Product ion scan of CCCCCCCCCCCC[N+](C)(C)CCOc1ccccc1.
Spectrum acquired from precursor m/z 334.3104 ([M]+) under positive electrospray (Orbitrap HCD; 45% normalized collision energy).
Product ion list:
(41.0386, 3%)
(43.0542, 2%)
(44.0495, 4%)
(57.0698, 23%)
(58.0650, 100%)
(70.0650, 3%)
(71.0854, 8%)
(72.0806, 99%)
(85.1011, 3%)
(91.0541, 3%)
(93.0698, 9%)
(95.0490, 2%)
(121.0647, 19%)
(164.1069, 4%)
(166.1226, 22%)
(212.2373, 2%)
(214.2528, 6%)
(334.3099, 20%)
